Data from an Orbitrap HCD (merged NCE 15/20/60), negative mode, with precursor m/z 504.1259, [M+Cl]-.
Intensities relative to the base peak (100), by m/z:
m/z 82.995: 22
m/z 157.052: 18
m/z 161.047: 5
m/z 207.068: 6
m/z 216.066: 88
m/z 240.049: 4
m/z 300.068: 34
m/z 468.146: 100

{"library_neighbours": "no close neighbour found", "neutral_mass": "469.1559", "candidate_formulas": "C24H25FN3O4P (-0.4 ppm), C25H27NO6S (+1.3 ppm), C14H31F3N5O3PS2 (+1.5 ppm), C16H34Cl2FN3O5S (-3.3 ppm); 140 CHNOPSFCl formulas within 5 ppm", "formula": "C25H27NO6S", "neutral_losses": "ClH (hydrogen chloride) to 468.146", "class": "Phenylquinolines", "smiles": "COC(=O)C1=C(C)NC2=C(C(=O)CC(c3cccs3)C2)C1c1ccc(OC)c(OC)c1OC"}
